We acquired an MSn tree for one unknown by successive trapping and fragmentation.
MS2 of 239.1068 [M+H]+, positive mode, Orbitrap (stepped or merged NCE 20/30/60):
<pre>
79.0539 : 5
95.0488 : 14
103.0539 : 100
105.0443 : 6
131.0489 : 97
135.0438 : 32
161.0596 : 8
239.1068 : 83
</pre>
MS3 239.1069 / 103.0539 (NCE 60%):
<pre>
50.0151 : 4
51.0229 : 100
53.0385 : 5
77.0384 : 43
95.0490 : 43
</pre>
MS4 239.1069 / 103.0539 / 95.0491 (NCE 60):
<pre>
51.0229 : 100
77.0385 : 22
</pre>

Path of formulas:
C16H15O2+, minus C8H8O2 gives C8H7+
Formula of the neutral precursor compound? C16H14O2. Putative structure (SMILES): COc1ccc(C(=O)C=Cc2ccccc2)cc1. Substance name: 4'-Methoxychalcone.
